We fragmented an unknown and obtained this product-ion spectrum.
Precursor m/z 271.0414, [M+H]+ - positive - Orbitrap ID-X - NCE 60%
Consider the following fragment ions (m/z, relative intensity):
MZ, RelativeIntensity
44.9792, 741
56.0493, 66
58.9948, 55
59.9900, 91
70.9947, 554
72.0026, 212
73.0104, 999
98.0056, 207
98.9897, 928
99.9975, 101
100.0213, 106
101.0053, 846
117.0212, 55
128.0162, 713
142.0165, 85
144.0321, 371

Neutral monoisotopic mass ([M+H]+): 271.0414 - 1.0073 = 270.0341 Da
Mass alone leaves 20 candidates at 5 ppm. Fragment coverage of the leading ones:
C10H11ClN4OS -0.3 ppm, 100%
C9H11N4O2PS +0.3 ppm, 100%
C8H7FN6O2S +2.2 ppm, 100%
C6H12FN4O3PS -3.9 ppm, 100%
Both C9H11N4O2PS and C10H11ClN4OS rationalize the MS/MS pattern to the same extent, and the correct formula is C10H11ClN4OS (-0.3 ppm, RDBE 7).
With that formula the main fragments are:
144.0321 C5H7ClN3+, loss of C5H5NOS
142.0165 C5H5ClN3+, loss of C5H7NOS
128.0162 C5H6NOS+, loss of C5H6ClN3
100.0213 C4H6NS+, loss of C6H6ClN3O
98.9897 C4H3OS+, loss of C6H9ClN4
98.0056 C4H4NS+, loss of C6H8ClN3O
Putative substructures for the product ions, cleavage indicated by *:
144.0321 *N(C)c1ncncc1Cl
142.0165 *N(C)c1ncncc1Cl
128.0162 *Cc1csnc1OC
100.0213 *Cc1csnc1*
Answer: C10H11ClN4OS, Clc1cncnc1N(C)Cc1csnc1OC
